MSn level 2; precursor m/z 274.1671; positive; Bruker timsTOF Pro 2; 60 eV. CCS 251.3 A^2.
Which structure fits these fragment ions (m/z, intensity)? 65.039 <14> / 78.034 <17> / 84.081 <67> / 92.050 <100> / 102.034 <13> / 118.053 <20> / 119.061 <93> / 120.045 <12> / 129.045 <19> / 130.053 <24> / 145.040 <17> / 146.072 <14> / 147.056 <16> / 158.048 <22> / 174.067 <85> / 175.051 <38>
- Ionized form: [M+H]+
- Monoisotopic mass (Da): 273.1590
- Molecular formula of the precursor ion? C14H20N5O+
- Can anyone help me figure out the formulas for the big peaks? 174.067 C9H8N3O+, 130.053 C8H6N2+, 129.045 C8H5N2+, 119.061 C7H7N2+, 118.053 C7H6N2+, 92.050 C6H6N+, 84.081 C5H10N+, 78.034 C5H4N+
- Annotate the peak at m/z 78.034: C5H4N+
- Identify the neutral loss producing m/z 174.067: C5H12N2
- Marker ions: 84.081 = tetrahydropyridinium (piperidine type)
- Elemental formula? C14H19N5O
- What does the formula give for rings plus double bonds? 8
- Functional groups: amide, primary amine, secondary amine, pyridine, piperidine, imidazole
- Identify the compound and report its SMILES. NCc1ccc2nc(C(=O)NC3CCCNC3)cn2c1
